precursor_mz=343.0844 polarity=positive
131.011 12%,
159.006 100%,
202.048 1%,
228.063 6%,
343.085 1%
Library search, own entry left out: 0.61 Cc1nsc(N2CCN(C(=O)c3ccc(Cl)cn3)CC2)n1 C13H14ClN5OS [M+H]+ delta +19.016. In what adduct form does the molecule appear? [M+H]+. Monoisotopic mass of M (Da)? 342.0762. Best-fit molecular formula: C14H13F3N4OS. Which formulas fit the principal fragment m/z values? 228.063 C11H9F3NO+; 159.006 C7H2F3O+; 131.011 C6H2F3+. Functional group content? amide; benzene ring; piperazine; aryl fluoride. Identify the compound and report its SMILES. Cc1nsc(N2CCN(C(=O)c3cc(F)c(F)c(F)c3)CC2)n1. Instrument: Bruker timsTOF Pro 2. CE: 40 eV. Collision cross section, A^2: 177.5.
